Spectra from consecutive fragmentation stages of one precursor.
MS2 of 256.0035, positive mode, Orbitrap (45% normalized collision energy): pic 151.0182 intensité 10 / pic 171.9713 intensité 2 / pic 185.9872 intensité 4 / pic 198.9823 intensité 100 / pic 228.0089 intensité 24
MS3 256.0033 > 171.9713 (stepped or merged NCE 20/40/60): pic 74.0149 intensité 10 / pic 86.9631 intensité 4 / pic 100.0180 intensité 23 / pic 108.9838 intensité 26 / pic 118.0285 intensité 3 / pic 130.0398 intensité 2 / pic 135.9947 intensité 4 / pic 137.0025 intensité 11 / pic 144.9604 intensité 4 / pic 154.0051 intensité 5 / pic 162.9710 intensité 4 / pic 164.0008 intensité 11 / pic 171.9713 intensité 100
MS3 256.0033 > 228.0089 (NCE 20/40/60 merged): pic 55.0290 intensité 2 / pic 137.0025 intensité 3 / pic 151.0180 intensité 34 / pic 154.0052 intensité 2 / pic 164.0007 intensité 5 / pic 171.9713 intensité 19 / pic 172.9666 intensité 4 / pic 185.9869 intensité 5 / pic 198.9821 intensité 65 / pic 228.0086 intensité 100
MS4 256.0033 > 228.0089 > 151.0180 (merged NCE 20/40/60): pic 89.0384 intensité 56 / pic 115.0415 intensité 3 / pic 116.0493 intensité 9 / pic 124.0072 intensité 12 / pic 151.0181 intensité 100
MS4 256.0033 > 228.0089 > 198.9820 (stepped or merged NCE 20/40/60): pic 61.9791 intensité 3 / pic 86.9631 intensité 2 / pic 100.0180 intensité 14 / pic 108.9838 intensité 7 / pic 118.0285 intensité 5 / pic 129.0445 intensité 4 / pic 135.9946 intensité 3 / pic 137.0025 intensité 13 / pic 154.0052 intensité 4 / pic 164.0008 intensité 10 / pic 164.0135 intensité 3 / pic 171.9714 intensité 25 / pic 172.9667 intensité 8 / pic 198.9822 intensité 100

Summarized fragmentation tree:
C10H8Cl2N3O+ -(C3H4N2O)-> C7H4Cl2N+
C10H8Cl2N3O+ -(CO)-> C9H8Cl2N3+ -(CH2ClN2)-> C8H6ClN+
C10H8Cl2N3O+ -(CO)-> C9H8Cl2N3+ -(CH3N)-> C8H5Cl2N2+
{"adduct": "[M+H]+", "formula": "C10H7Cl2N3O", "smiles": "Clc1c(Cl)ccc2c1CN1CC(=O)N=C1N2", "name": "anagrelide"}
